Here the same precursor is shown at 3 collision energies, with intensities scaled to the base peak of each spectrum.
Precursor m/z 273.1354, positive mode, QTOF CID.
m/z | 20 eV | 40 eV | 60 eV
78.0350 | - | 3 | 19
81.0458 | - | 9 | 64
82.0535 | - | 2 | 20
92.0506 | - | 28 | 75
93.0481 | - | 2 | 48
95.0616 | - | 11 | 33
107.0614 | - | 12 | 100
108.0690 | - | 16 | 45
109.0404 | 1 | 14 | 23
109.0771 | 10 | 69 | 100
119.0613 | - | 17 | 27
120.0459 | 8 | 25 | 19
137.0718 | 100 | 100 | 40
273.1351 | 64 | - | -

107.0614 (C6H7N2+) becomes the base peak at high energy, while 137.0718 (C7H9N2O+) holds that role at low energy.
Note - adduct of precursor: [M+H]+. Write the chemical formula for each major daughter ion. 137.0718 C7H9N2O+, 120.0459 C7H6NO+, 119.0613 C7H7N2+, 109.0771 C6H9N2+, 109.0404 C5H5N2O+, 108.0690 C6H8N2+, 107.0614 C6H7N2+, 95.0616 C5H7N2+. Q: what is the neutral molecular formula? C14H16N4O2. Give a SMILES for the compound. Cc1cnccc1C(=O)NC1(c2ncc[nH]2)CCOC1. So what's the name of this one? N-[3-(1H-imidazol-2-yl)oxolan-3-yl]-3-methylpyridine-4-carboxamide.
